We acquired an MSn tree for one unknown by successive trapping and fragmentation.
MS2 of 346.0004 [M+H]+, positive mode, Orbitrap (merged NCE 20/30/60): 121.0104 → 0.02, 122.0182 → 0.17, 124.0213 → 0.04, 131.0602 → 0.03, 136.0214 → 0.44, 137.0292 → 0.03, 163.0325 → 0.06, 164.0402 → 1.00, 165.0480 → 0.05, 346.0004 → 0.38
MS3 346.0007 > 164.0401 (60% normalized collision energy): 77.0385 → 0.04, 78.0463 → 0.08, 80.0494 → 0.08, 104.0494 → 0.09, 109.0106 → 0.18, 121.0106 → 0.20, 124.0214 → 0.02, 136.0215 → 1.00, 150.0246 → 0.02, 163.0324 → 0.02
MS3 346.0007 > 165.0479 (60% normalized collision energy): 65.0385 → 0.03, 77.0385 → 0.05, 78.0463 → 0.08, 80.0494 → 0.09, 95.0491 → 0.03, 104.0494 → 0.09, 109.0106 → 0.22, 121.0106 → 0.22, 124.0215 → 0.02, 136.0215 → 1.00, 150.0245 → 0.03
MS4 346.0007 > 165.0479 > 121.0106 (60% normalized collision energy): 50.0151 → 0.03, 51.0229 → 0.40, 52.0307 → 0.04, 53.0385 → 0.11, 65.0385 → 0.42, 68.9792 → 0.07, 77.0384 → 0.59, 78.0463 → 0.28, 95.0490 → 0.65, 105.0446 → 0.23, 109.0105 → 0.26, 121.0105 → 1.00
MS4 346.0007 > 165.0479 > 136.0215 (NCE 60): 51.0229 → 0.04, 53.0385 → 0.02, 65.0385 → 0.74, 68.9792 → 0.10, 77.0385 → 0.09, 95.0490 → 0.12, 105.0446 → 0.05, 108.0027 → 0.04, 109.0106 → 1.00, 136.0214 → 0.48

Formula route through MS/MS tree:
C15H13BrN3S+ -(C7H5BrN)-> C8H8N2S+
C15H13BrN3S+ -(C7H4BrN)-> C8H9N2S+ -(CH4N2)-> C7H5S+
C15H13BrN3S+ -(C7H4BrN)-> C8H9N2S+ -(CH3N)-> C7H6NS+
- Which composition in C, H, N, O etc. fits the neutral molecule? C15H12BrN3S
- Give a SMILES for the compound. Cn1c(=NN=Cc2ccc(Br)cc2)sc2ccccc21
